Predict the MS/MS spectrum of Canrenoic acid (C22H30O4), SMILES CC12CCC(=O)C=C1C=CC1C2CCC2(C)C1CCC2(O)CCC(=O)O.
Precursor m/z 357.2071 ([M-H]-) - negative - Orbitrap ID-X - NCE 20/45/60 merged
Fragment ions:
71.0498 : 48 "C4H7O-" / 145.0653 : 19 "C10H9O-"
173.0966 : 3 "C12H13O-" / 229.1591 : 5 "C16H21O-"
241.1591 : 3 "C17H21O-" / 313.2166 : 35 "C21H29O2-"
339.1958 : 11 "C22H27O3-" / 357.2057 : 100 "C22H29O4-"
